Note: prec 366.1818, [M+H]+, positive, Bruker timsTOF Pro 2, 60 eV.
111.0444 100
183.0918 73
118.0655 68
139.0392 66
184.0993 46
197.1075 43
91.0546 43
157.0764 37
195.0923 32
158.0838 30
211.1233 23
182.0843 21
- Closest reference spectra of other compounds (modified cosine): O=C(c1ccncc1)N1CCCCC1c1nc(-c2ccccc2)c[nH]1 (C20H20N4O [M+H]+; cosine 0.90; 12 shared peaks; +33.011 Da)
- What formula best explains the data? C21H23N3O3
- Fragment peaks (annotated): 183.0918 C12H11N2+; 118.0655 C8H8N+; 111.0444 C6H7O2+
- What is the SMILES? COCc1ccc(C(=O)N2CCCCC2c2nc(-c3ccccc3)c[nH]2)o1
